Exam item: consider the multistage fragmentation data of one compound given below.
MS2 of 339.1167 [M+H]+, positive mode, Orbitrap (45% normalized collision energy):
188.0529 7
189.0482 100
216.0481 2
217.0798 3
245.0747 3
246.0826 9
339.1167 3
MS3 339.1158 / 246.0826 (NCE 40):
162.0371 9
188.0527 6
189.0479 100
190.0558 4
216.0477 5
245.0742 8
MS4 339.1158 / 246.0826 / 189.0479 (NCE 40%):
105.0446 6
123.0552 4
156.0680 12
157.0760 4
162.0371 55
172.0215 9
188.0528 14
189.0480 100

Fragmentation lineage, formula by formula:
C19H19N2O2S+, minus C6H5O gives C13H14N2OS+, minus C3H5O gives C10H9N2S+
formula: C19H18N2O2S
smiles: CC(Oc1ccccc1)C(=O)NCc1ccnc(-c2ccsc2)c1
